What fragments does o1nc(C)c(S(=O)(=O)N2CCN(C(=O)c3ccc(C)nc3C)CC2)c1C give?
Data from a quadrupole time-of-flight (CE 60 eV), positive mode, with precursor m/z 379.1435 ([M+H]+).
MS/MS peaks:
Peak: 77.0390 / 14 [C6H5+], Peak: 79.0546 / 15, Peak: 106.0656 / 100 [C7H8N+], Peak: 107.0734 / 93 [C7H9N+], Peak: 121.0891 / 16, Peak: 134.0607 / 26 [C8H8NO+], Peak: 163.0868 / 8 [C9H11N2O+], Peak: 175.0867 / 8 [C10H11N2O+].
CCS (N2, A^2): 188.7
